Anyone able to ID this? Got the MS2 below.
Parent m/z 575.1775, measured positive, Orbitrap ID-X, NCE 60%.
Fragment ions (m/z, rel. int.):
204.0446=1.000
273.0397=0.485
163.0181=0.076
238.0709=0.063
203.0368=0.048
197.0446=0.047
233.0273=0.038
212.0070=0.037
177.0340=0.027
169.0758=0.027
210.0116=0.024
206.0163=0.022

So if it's [M+H]+, the molecule itself is 575.1775 - 1.0073 = 574.1702 Da.
Got 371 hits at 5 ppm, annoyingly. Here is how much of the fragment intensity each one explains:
C25H22F4N8O4 +0.4 ppm, 100%
C29H26N4O9 +0.4 ppm, 100%
C27H26ClF3N6O3 -0.8 ppm, 100%
Coverage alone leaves C27H26ClF3N6O3 and C29H26N4O9 tied. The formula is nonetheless C27H26ClF3N6O3 (-0.8 ppm, RDBE 16).
Can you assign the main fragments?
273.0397 C12H9ClF3N2+, loss of C15H18N4O3
203.0368 C11H8ClN2+, loss of C16H19F3N4O3
Fragments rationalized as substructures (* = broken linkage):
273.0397 *C(c1ccc(Cl)cc1-n1ccc(C)n1)C(F)(F)F
203.0368 *C(*)c1ccc(Cl)cc1-n1ccc(C)n1
This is Telotristat ethyl (C27H26ClF3N6O3): CCOC(=O)C(N)Cc1ccc(-c2cc(OC(c3ccc(Cl)cc3-n3ccc(C)n3)C(F)(F)F)nc(N)n2)cc1
